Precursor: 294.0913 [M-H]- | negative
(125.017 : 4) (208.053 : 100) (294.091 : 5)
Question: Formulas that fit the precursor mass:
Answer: C11H19FNO5P (+0.3 ppm), C15H18ClNO3 (+3.6 ppm), C21H13NO (-3.9 ppm), C12H22ClNO3S (-7.8 ppm); 34 CHNOPSFCl formulas within 10 ppm
Question: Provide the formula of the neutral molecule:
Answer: C15H18ClNO3
Question: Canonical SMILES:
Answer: Cc1ccc(C(=O)N(CC(C)C(=O)O)C2CC2)cc1Cl
Question: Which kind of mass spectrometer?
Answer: Bruker timsTOF Pro 2
Question: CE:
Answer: 20/40/60 eV combined
Question: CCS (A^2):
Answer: 181.6
